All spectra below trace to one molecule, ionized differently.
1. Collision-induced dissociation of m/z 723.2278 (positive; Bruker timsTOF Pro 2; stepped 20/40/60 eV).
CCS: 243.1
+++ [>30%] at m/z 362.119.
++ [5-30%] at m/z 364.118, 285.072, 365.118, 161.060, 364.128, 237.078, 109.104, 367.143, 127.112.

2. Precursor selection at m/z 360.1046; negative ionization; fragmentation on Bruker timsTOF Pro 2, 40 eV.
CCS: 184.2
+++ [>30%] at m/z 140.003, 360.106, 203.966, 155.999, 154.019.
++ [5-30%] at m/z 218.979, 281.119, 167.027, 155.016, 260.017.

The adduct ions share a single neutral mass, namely 361.1103 from 723.2278 as [2M+H]+, 361.1119 from 360.1046 as [M-H]-.
Formula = C16H24ClNO4S
Fragments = from the [2M+H]+ precursor, 362.119 C16H25ClNO4S+, 127.112 C8H15O+
Smiles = COc1cc(C)c(S(=O)(=O)NC2CCOC(C(C)C)C2)cc1Cl
Name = 5-chloro-4-methoxy-2-methyl-N-[2-(propan-2-yl)oxan-4-yl]benzene-1-sulfonamide
